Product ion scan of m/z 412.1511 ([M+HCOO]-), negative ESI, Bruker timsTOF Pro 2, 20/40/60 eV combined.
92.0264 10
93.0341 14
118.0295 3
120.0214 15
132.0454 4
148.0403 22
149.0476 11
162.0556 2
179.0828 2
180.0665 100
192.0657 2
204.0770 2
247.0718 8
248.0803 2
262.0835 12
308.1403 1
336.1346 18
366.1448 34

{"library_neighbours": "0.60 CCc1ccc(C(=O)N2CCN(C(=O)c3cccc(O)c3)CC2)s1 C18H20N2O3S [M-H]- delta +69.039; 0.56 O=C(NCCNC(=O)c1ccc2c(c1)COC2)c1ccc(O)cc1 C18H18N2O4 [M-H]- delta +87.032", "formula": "C20H21N3O4", "fragments": "366.1448 C20H20N3O4-, 180.0665 C9H10NO3-, 148.0403 C8H6NO2-", "rdbe": "12", "name": "N-(2-hydroxyethyl)-4-({3-[(2-methylphenyl)methyl]-1,2,4-oxadiazol-5-yl}methoxy)benzamide", "smiles": "C(O)CNC(=O)c1ccc(OCc2nc(Cc3ccccc3C)no2)cc1"}
